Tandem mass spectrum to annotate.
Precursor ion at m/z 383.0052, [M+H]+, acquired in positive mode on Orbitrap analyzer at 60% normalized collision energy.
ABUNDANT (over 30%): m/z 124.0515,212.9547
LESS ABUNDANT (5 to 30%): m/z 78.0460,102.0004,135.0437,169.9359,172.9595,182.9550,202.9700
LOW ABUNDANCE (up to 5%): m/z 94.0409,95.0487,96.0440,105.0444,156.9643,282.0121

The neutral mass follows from [M+H]+ as 383.0052 - 1.0073 = 381.9979 Da.
Allowing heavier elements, C15H15BrN2O3S fits at -2.0 ppm (RDBE 9).
Given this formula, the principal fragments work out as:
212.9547 C8H6BrO2+, loss of C7H10N2OS
172.9595 C6H6BrO+, loss of C9H10N2O2S
169.9359 C6H3BrO+, loss of C9H13N2O2S
156.9643 C6H6Br+, loss of C9H10N2O3S
135.0437 C8H7O2+, loss of C7H9BrN2OS; methylenedioxybenzyl or methoxybenzoyl
102.0004 C3H4NOS+, loss of C12H12BrNO2
78.0460 C6H6+, loss of C9H10BrN2O3S
Annotation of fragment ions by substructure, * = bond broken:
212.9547 *C(=O)c1cc(OC)ccc1Br
172.9595 *Oc1ccc(Br)c(*)c1
169.9359 *Oc1ccc(Br)c(*)c1
156.9643 *c1ccc(Br)c(*)c1
Taken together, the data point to c1cc(Br)c(C(=O)N2CCC(Oc3nccs3)C2)cc1OC (C15H15BrN2O3S).
